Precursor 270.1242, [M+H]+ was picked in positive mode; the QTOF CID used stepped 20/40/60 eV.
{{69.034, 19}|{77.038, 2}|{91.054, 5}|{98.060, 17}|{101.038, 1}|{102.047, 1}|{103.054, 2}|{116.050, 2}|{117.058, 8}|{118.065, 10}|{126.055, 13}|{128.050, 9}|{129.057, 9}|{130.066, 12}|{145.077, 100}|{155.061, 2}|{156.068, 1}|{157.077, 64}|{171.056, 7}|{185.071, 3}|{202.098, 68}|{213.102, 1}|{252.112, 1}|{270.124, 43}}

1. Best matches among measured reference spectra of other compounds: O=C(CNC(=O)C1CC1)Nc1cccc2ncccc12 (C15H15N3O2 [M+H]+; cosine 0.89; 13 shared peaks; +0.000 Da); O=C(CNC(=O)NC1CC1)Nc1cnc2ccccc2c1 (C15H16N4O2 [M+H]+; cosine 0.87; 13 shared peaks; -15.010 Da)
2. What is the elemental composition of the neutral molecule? C15H15N3O2
3. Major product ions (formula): 202.098 C11H12N3O+, 157.077 C10H9N2+, 145.077 C9H9N2+
4. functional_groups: amide, benzene ring, pyridine
5. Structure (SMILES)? O=C(CNC(=O)C1CC1)Nc1cnc2ccccc2c1
